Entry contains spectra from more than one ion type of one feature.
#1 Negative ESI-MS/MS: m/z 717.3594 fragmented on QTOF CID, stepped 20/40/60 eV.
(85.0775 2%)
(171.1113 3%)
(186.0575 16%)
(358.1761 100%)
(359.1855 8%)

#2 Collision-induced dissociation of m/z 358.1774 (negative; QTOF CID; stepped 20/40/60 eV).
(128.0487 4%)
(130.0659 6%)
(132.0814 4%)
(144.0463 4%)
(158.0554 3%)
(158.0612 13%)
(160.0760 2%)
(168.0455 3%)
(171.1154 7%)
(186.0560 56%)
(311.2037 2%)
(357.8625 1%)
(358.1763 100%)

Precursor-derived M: 359.1833 from 717.3594 as [2M-H]-, 359.1847 from 358.1774 as [M-H]-.
Elemental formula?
C19H25N3O4
Key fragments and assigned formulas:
from the [2M-H]- precursor, 358.1761 C19H24N3O4-, 186.0575 C11H8NO2-
Inferred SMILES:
CC(CC(=O)O)N1CCN(C(=O)CN2C(=O)CCc3ccccc32)CC1
